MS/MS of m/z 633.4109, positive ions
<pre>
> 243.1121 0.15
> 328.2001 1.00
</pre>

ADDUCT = [2M+Na]+
NEUTRAL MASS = 305.2103
FORMULA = C17H27N3O2
SMILES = CN(C(=O)NCC(c1ccco1)N1CCCCC1)C1CCC1
INSTRUMENT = Bruker timsTOF Pro 2
COLLISION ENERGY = stepped 20/40/60 eV
CCS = 251.5
